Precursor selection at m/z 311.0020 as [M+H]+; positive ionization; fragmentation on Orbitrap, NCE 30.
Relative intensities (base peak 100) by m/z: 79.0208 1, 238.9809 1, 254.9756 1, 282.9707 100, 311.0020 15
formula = C12H11BrN2O3
fragments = 282.9707 C10H8BrN2O3+
groups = ester, methoxy, pyridine, aryl bromide
smiles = CCOC(=O)c1cnc2ccc(OC)nc2c1Br
